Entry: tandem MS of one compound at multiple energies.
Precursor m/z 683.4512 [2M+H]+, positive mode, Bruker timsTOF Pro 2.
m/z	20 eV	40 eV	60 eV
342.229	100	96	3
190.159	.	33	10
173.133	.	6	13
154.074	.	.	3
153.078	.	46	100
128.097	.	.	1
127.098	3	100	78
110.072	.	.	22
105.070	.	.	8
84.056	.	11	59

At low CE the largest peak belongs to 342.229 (C19H28N5O+); by high CE, 153.078 (C6H9N4O+) is largest.
1. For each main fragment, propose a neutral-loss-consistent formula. 342.229 C19H28N5O+, 190.159 C13H20N+, 173.133 C13H17+, 153.078 C6H9N4O+, 127.098 C5H11N4+, 110.072 C5H8N3+, 84.056 C3H6N3+
2. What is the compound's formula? C19H27N5O
3. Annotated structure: c1(C)cccc(C2(CNC(=O)NC(C)c3nncn3C)CCCC2)c1
